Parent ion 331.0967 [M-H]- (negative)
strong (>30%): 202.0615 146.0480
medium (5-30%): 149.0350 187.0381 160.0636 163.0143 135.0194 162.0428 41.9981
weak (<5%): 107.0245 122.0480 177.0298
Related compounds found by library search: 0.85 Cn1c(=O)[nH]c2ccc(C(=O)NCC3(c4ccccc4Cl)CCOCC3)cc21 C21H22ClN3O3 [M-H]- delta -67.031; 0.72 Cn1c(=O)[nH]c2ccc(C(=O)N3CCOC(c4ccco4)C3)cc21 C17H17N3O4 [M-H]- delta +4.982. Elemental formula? C16H17ClN4O2. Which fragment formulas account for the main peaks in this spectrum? 202.0615 C10H8N3O2-, 41.9981 CNO-. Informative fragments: 41.9981 = cyanate. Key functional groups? amide, benzene ring, imidazole, aryl chloride. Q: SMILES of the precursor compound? CN(Cc1cc(Cl)cn1C)C(=O)c1ccc2[nH]c(=O)n(C)c2c1. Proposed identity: N-[(4-chloro-1-methyl-1H-pyrrol-2-yl)methyl]-N,3-dimethyl-2-oxo-2,3-dihydro-1H-1,3-benzodiazole-5-carboxamide. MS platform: Orbitrap ID-X. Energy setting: NCE 60.
